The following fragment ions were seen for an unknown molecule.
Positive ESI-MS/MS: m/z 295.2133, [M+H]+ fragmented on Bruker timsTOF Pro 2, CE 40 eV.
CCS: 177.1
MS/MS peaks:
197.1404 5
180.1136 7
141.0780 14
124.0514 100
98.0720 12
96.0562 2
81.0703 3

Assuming [M+H]+, what neutral mass results? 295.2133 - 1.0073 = 294.2060 Da.
Elemental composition C15H26N4O2 (+1.5 ppm, RDBE 5), picked from 10 formulas within 10 ppm.
Key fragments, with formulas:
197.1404 C9H17N4O+, loss of C6H10O
180.1136 C9H14N3O+, loss of C6H13NO
141.0780 C5H9N4O+, loss of C10H18O
124.0514 C5H6N3O+, loss of C10H21NO
98.0720 C4H8N3+, loss of C11H19NO2
Portions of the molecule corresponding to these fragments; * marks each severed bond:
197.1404 *NC(=O)Nc1cc(C)n(C(C)CC)n1
180.1136 *C(=O)Nc1cc(C)n(C(C)CC)n1
141.0780 *NC(=O)Nc1cc(C)n(*)n1
124.0514 *C(=O)Nc1cc(C)n(*)n1
Spectrum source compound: CCC(C)n1nc(NC(=O)NC2(C)CCOCC2)cc1C, C15H26N4O2.
